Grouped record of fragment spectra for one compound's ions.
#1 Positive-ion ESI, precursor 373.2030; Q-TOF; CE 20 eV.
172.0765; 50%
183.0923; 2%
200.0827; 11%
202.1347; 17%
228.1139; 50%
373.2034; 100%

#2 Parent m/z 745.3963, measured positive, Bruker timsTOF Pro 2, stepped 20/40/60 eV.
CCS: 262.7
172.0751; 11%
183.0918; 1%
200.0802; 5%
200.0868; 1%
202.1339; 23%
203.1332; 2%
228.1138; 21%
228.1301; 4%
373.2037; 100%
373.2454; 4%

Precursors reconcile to 372.1957 from 373.2030 as [M+H]+, 372.1945 from 745.3963 as [2M+H]+.
Anyone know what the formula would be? C23H24N4O. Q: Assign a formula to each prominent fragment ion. from the [2M+H]+ precursor, 373.2037 C23H25N4O+; 228.1138 C13H14N3O+; 202.1339 C12H16N3+; 200.0802 C11H10N3O+; 172.0751 C11H10NO+. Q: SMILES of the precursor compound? Cc1ccc2[nH]c(C(=O)N3CCC(c4c[nH]c5ncccc45)CC3)cc2c1C.
